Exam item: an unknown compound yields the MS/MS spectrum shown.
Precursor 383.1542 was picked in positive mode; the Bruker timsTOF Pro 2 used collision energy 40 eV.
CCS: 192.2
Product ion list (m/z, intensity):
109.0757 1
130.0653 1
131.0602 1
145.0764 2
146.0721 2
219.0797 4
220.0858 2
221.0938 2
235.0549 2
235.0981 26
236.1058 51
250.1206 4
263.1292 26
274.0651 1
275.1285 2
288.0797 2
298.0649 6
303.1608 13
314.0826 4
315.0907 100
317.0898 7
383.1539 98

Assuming [M+H]+, what neutral mass results? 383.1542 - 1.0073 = 382.1469 Da.
Within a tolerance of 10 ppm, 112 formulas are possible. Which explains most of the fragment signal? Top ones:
C20H22N4O2S +1.5 ppm, 99%
C19H24ClFN2O3 +2.6 ppm, 95%
C12H26N6O4S2 +3.2 ppm, 97%
Looks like C20H22N4O2S is the answer: fragments fit, +1.5 ppm, RDBE 12.
Sub-formulas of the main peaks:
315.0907 C15H15N4O2S+, loss of C5H8
314.0826 C15H14N4O2S+, loss of C5H9
303.1608 C19H19N4+, loss of CH4O2S
298.0649 C15H12N3O2S+, loss of C5H11N
263.1292 C16H15N4+, loss of C4H8O2S
235.0981 C14H11N4+, loss of C6H12O2S
Substructure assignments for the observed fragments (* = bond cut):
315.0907 *Nc1cccc(Nc2ncnc3ccc(S(C)(=O)=O)cc23)c1
314.0826 *Nc1cccc(Nc2ncnc3ccc(S(C)(=O)=O)cc23)c1
303.1608 *c1ccc2ncnc(Nc3cccc(NC4CCCC4)c3)c2c1
298.0649 *c1cccc(Nc2ncnc3ccc(S(C)(=O)=O)cc23)c1
The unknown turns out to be N1-cyclopentyl-N3-(6-methanesulfonylquinazolin-4-yl)benzene-1,3-diamine; its formula is C20H22N4O2S and its SMILES is CS(=O)(=O)c1ccc2ncnc(Nc3cccc(NC4CCCC4)c3)c2c1.
Some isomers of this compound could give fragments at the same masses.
